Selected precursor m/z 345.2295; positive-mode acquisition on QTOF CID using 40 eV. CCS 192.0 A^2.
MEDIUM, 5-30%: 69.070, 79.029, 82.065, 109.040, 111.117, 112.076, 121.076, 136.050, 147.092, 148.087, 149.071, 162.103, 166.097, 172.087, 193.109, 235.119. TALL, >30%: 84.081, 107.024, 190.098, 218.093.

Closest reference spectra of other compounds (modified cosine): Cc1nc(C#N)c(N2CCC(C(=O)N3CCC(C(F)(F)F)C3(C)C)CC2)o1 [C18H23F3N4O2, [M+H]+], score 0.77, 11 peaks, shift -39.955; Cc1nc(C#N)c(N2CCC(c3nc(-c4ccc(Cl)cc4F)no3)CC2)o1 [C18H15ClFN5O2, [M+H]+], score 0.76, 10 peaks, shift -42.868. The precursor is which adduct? [M+H]+. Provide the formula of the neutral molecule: C19H28N4O2. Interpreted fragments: 218.093 C11H12N3O2+, 190.098 C10H12N3O+, 84.081 C5H10N+. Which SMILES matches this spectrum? Cc1nc(C#N)c(N2CCC(C(=O)NC3CCCC(C)CC3)CC2)o1. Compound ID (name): 1-(4-cyano-2-methyl-1,3-oxazol-5-yl)-N-(4-methylcycloheptyl)piperidine-4-carboxamide.
